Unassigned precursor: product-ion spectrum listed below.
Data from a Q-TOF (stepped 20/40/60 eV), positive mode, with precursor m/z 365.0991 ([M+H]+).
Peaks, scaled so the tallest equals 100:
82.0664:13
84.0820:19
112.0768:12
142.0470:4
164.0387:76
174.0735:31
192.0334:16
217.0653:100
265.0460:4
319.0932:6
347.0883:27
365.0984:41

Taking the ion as [M+H]+, the neutral mass is 365.0991 - 1.0073 = 364.0918 Da.
Accurate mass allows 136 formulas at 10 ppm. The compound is C14H18F2N2O5S (+3.8 ppm, 6 rings plus double bonds).
Fragment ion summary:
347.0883 C14H17F2N2O4S+, loss of water (H2O)
319.0932 C13H17F2N2O3S+, loss of formic acid (or H2O + CO) (CH2O2)
265.0460 C9H11F2N2O3S+, loss of C5H8O2
174.0735 C8H10F2NO+, loss of C6H9NO4S
164.0387 C5H10NO3S+, loss of C9H9F2NO2
142.0470 C7H6F2N+, loss of C7H13NO5S
112.0768 C6H10NO+, loss of C8H9F2NO4S
84.0820 C5H10N+, loss of C9H9F2NO5S; tetrahydropyridinium (piperidine type)
82.0664 C5H8N+, loss of C9H11F2NO5S
Substructure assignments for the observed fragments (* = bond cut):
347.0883 *C(=O)C1CCN(S(=O)(=O)NCCOc2ccc(F)cc2F)CC1
319.0932 *C1CCN(S(=O)(=O)NCCOc2ccc(F)cc2F)CC1
174.0735 *NCCOc1ccc(F)cc1F
112.0768 *C(=O)C1CCN(*)CC1
Confirmed: O(CCNS(=O)(=O)N1CCC(C(=O)O)CC1)c1ccc(F)cc1F (C14H18F2N2O5S).
